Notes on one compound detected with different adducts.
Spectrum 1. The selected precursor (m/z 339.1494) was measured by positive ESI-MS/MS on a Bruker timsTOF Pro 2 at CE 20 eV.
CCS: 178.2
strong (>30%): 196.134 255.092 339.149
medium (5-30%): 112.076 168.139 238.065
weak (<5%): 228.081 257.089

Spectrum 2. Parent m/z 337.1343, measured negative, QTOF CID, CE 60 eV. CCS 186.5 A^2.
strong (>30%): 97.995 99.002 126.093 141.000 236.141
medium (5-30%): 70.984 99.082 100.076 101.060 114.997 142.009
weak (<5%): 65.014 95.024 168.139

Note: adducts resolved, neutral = 338.1421 from 339.1494 as [M+H]+; 338.1416 from 337.1343 as [M-H]-.
Question: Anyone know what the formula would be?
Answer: C15H22N4O3S
Question: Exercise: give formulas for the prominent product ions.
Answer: from the [M+H]+ precursor, 255.092 C10H15N4O2S+; 238.065 C10H12N3O2S+; 196.134 C11H18NO2+; 168.139 C10H18NO+; 112.076 C6H10NO+
Question: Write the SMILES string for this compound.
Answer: CC(C)(C)C(=O)N1CCCC(C(=O)Nc2ncc(C(N)=O)s2)C1
